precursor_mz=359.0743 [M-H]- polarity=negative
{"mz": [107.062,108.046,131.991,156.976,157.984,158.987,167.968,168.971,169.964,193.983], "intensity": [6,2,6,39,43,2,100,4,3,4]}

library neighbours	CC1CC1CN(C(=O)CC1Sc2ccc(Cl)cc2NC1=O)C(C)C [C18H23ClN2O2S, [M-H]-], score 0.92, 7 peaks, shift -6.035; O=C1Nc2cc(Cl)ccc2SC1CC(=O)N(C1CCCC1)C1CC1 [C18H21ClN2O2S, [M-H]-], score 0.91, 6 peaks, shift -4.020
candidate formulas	C17H17ClN4OS (+1.2 ppm), C12H12ClF3N8 (-2.7 ppm), C16H22Cl2N2OS (-3.9 ppm), C10H16N8O3S2 (+8.0 ppm), C15H16F3N2O3P (-9.7 ppm); 133 CHNOPSFCl formulas within 10 ppm
formula	C17H17ClN4OS
fragments	193.983 C9H5ClNS-; 167.968 C7H3ClNS-; 131.991 C7H2NS-; 107.062 C6H7N2-
smiles	C#CCCC1(CCNC(=O)CCc2nc3cc(Cl)ccc3s2)N=N1
instrument	Bruker timsTOF Pro 2
collision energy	40 eV
ccs	181.9
